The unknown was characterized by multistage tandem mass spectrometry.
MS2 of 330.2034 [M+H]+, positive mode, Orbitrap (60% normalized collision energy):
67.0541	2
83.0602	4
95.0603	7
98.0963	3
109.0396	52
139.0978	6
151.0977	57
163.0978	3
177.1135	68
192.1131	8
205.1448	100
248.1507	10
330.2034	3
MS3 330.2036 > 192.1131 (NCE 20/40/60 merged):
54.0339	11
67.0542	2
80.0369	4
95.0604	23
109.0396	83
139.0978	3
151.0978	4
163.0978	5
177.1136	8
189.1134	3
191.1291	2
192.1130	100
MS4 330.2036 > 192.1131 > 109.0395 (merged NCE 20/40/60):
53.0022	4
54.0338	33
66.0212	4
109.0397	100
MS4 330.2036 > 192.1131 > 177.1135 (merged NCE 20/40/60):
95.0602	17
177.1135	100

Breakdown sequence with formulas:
C16H24N7O+ -(C6H10N4)-> C10H14N3O+ -(C5H9N)-> C5H5N2O+
formula: C16H23N7O
smiles: CN(C)c1cc(N2CCCC(NC(=O)c3ccnn3C)C2)ncn1
name: N-{1-[6-(DIMETHYLAMINO)PYRIMIDIN-4-YL]PIPERIDIN-3-YL}-1-METHYL-1H-PYRAZOLE-5-CARBOXAMIDE
